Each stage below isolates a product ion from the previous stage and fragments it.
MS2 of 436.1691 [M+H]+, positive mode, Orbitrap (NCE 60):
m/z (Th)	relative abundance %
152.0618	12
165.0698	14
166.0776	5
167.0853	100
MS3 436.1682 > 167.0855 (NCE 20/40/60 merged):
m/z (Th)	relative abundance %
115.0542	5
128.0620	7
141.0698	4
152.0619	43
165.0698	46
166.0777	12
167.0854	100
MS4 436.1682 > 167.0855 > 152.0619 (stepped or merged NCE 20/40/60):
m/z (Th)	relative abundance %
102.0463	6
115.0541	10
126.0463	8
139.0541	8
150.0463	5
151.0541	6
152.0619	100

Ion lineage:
C24H26N3O3S+ -(C11H15N3O3S)-> C13H11+ -(CH3)-> C12H8+
Q: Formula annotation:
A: C24H25N3O3S
Q: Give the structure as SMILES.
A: Cc1ccc(N2CCCS2(=O)=O)cc1NC(=O)NC(c1ccccc1)c1ccccc1
